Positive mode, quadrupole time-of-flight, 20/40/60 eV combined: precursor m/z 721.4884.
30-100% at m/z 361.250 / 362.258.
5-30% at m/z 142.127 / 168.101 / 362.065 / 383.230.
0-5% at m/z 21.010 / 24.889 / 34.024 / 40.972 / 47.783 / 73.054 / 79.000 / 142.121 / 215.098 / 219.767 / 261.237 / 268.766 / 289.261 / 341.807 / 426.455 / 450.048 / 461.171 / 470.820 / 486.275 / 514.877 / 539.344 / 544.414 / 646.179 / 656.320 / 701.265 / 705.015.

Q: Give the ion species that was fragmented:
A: [2M+H]+
Q: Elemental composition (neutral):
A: C21H32N2O3
Q: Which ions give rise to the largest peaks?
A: 361.250 C21H33N2O3+, 168.101 C9H14NO2+
Q: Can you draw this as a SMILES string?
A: COc1ccccc1CC(NC(=O)N1CCC(C2CCOC2)C1)C(C)C
